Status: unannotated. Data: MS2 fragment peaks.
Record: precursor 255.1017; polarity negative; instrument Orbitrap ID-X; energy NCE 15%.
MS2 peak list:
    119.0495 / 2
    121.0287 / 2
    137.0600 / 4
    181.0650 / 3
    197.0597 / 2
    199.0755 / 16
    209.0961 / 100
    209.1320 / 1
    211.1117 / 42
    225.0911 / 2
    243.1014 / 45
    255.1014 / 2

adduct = [M-H]-
formula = C16H16O3
groups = carboxylic acid; alcohol; benzene ring
smiles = CC(C(=O)O)c1cccc(C(O)c2ccccc2)c1
